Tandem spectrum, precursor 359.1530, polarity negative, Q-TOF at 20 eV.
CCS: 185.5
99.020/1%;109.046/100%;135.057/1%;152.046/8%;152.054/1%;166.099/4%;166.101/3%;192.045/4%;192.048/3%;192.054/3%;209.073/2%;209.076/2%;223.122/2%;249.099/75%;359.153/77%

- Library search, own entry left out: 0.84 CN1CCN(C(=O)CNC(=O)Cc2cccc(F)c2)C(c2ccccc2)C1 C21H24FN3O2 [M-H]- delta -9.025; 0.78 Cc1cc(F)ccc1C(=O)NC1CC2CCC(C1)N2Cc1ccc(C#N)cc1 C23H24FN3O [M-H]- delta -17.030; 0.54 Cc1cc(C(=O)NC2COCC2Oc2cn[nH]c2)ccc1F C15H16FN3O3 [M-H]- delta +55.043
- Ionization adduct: [M-H]-
- Monoisotopic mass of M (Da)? 360.1598
- Assigned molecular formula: C18H21FN4O3
- Peak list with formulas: 249.099 C11H13N4O3-, 192.048 C10H7FNO2-, 166.099 C8H12N3O-, 109.046 C7H6F-
- Translate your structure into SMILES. Cc1noc(C2CCN(C(=O)CNC(=O)Cc3cccc(F)c3)CC2)n1
